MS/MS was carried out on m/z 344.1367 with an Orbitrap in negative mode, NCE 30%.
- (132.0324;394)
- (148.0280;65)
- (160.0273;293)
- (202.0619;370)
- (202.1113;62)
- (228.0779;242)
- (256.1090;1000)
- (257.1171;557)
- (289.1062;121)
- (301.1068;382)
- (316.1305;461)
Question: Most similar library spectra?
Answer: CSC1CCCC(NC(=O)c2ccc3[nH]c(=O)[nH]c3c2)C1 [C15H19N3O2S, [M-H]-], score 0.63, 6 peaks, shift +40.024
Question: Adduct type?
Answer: [M-H]-
Question: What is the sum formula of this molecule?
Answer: C16H19N5O4
Question: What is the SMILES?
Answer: COc1ccc(C(=O)NC2CCC(C(=O)O)CC2)cc1-n1cnnn1
